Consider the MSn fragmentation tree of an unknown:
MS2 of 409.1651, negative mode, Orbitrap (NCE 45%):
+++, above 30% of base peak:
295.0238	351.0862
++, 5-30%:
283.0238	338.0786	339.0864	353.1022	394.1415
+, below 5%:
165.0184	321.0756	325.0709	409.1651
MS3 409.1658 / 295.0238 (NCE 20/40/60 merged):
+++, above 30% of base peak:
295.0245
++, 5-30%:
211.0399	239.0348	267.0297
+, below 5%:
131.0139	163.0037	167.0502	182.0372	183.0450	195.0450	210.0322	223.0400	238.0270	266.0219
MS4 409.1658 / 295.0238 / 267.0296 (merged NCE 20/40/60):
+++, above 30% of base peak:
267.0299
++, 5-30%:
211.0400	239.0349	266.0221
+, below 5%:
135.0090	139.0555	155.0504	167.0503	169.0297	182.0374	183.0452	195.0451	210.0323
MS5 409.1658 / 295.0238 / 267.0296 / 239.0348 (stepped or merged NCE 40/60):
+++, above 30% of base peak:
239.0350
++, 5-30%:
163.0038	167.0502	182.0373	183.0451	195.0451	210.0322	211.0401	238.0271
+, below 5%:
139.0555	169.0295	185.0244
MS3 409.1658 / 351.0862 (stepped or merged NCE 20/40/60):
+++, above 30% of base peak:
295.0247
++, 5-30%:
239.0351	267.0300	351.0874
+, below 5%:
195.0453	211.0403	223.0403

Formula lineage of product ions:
C24H25O6-, minus C4H10 gives C20H15O6-
{"adduct": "[M-H]-", "formula": "C24H26O6", "class": "Organoheterocyclic compounds / Benzopyrans", "smiles": "COc1c(O)cc2oc3cc(O)c4c(c3c(=O)c2c1CC=C(C)C)OC(C)(C)CC4", "name": "1-Isomangostin", "main_genus": "Garcinia"}
